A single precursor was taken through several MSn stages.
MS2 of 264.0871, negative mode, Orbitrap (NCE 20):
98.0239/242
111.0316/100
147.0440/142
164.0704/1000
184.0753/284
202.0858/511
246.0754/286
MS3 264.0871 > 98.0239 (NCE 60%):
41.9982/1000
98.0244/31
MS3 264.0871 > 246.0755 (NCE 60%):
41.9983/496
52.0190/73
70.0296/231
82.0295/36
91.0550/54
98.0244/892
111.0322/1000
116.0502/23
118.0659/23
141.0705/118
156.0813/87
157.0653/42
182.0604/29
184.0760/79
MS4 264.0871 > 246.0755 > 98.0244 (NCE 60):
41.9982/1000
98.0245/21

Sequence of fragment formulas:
C13H14NO5- -(C9H10O3)-> C4H4NO2-
C13H14NO5- -(H2O)-> C13H12NO4- -(C9H8O2)-> C4H4NO2-
{"adduct": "[M-H]-", "formula": "C13H15NO5", "class": "Carboxylic acids and derivatives / Amino acids, peptides, and analogues", "smiles": "O=C(O)CCC(=O)NC(Cc1ccccc1)C(=O)O", "name": "Succinic acid L-phenylalanine"}
